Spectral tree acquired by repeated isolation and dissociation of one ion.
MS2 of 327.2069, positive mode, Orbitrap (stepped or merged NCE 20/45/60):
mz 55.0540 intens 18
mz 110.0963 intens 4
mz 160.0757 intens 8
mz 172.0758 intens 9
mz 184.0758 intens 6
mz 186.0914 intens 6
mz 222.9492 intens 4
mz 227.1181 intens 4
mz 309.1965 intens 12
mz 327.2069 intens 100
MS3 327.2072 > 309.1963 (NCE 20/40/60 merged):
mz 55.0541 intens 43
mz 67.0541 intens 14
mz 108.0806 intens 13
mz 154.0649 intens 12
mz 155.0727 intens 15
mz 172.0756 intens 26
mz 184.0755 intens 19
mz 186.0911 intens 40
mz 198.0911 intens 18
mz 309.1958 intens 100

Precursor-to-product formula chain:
C20H27N2O2+ -(H2O)-> C20H25N2O+
Question: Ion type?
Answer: [M+H]+
Question: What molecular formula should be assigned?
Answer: C20H26N2O2
Question: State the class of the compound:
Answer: Cinchona alkaloids
Question: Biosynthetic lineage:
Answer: Alkaloids; Tryptophan alkaloids
Question: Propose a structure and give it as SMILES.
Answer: C(C)C1CN2CCC1CC2C(O)c1ccnc2ccc(OC)cc12
Question: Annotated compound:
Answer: Hydroquinine
Question: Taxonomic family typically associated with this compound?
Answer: Rubiaceae
